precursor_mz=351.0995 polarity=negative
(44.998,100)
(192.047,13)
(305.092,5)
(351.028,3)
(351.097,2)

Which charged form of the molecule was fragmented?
[M+HCOO]-
Give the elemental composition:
C15H15FN2O4
Give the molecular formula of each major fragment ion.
192.047 C10H7FNO2-; 44.998 CHO2-
What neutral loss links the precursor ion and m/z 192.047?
C6H9NO4
Calc. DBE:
9
Functional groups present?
carboxylic acid, aniline nitrogen, benzene ring, pyridine, morpholine, aryl fluoride
Structure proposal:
Cn1cc(C(=O)O)c(=O)c2cc(F)c(N3CCOCC3)cc21
Instrument:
Orbitrap ID-X
CE:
stepped or merged NCE 15/20/60
